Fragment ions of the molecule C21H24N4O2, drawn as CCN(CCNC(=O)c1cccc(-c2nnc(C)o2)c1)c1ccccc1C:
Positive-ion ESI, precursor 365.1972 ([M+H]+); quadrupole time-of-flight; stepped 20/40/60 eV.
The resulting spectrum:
mz,intensity
90.0342,20
118.0293,21
136.1125,4
146.0242,34
147.0683,2
159.0559,7
174.0554,2
187.0508,25
189.0654,3
230.0932,100
365.1978,17
CCS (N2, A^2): 197.2
